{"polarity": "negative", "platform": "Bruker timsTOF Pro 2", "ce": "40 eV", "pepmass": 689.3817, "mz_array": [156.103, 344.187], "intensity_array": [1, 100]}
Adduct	[2M-H]-
Neutral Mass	345.1940
Formula	C20H27NO4
Fragments	344.187 C20H26NO4-
Smiles	O=C(O)CCC1CCCN(C(=O)C2CCCOC2c2ccccc2)C1
